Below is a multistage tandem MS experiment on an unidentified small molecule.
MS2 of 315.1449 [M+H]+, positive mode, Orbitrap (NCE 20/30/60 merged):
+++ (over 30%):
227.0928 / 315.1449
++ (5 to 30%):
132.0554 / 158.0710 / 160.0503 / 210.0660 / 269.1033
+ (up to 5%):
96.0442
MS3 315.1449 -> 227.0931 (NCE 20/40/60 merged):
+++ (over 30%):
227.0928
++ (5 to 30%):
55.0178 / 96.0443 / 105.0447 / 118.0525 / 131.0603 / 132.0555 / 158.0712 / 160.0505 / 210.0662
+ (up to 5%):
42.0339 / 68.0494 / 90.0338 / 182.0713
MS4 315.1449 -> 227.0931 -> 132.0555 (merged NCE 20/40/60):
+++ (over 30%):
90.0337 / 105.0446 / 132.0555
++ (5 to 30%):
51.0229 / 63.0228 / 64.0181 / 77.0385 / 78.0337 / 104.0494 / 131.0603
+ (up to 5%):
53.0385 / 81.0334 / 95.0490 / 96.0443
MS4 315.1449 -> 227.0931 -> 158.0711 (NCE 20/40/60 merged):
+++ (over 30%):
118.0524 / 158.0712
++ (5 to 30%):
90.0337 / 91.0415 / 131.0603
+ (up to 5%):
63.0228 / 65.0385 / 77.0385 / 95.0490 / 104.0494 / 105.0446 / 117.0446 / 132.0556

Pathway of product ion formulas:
C16H19N4O3+ -(C4H8O2)-> C12H11N4O+
Question: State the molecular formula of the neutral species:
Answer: C16H18N4O3
Question: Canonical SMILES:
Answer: CCOC(=O)CCc1c(C)[nH]n(-c2nc3ccccc3[nH]2)c1=O
